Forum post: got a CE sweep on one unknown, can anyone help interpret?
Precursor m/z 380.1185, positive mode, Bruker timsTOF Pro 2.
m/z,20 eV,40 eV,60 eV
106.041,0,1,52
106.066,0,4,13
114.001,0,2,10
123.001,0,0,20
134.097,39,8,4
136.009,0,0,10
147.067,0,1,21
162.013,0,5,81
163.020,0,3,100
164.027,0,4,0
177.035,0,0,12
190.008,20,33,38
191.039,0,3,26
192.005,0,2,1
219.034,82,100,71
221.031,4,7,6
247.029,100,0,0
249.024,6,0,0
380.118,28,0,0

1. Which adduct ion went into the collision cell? [M+H]+
2. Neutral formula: C19H17N5O2S
3. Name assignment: N-[2-oxo-2-(1,2,3,4-tetrahydroquinolin-1-yl)ethyl]-2-(pyrimidin-2-yl)-1,3-thiazole-5-carboxamide
4. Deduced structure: O=C(NCC(=O)N1CCCc2ccccc21)c1cnc(-c2ncccn2)s1
